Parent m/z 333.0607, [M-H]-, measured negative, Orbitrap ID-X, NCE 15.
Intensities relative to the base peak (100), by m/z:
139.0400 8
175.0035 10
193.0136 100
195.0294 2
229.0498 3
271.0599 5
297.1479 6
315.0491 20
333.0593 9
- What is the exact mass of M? 334.0689
- Precursor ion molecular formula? C16H13O8-
- Give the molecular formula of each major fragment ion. 315.0491 C16H11O7-, 193.0136 C9H5O5-, 175.0035 C9H3O4-
- What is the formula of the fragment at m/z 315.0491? C16H11O7-
- Which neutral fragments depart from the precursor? H2O (water) to 315.0491
- Assigned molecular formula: C16H14O8
- What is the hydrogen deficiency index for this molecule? 10
- Class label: Flavonoids / Flavans
- Classify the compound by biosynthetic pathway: Shikimates and Phenylpropanoids > Flavonoids
- Anyone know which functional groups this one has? ketone, phenol, alcohol, benzene ring
- Canonical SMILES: Cc1c(O)cc2c(c1O)C(=O)C(O)C(c1cc(O)c(O)c(O)c1)O2
- Record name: Cedrin
- Natural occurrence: Cedrus deodara
